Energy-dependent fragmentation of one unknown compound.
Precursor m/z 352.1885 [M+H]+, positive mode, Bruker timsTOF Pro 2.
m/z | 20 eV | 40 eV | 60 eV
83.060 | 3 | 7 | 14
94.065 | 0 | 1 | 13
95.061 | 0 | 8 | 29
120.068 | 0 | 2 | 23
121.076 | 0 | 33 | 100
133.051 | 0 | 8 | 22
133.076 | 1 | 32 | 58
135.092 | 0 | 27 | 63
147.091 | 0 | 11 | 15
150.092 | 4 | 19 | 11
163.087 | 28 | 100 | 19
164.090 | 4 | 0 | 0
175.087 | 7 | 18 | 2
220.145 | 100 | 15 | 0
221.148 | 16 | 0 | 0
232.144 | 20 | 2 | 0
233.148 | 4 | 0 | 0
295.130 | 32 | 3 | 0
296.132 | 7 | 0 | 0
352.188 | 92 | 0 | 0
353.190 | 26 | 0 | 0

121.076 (C7H9N2+) becomes the base peak at high energy, while 220.145 (C12H18N3O+) holds that role at low energy.
- Major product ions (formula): 295.130 C15H15N6O+, 232.144 C13H18N3O+, 220.145 C12H18N3O+, 175.087 C10H11N2O+, 163.087 C9H11N2O+, 150.092 C9H12NO+, 147.091 C9H11N2+, 135.092 C8H11N2+
- Neutral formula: C18H21N7O
- Write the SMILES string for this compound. C(Nc1nccc(C#N)n1)C1CCC(=O)N(C2CC2)C1c1nccn1C
